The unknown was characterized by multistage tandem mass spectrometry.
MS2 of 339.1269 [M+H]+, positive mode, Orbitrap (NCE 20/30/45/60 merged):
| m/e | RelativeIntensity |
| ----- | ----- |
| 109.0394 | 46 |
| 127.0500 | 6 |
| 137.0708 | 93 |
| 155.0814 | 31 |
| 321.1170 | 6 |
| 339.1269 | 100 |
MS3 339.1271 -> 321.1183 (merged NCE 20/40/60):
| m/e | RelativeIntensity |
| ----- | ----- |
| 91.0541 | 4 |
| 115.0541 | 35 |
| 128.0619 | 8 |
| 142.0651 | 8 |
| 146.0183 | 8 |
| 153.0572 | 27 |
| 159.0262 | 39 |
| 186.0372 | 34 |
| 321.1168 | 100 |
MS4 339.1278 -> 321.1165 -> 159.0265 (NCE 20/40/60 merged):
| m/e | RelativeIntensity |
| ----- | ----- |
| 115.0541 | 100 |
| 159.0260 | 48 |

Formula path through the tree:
C18H19N4OS+ -(H2O)-> C18H17N4S+
Formula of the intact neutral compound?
C18H18N4OS
Which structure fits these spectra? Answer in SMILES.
CCn1nc(C(=O)Nc2nc3c(s2)CCc2ccccc2-3)cc1C
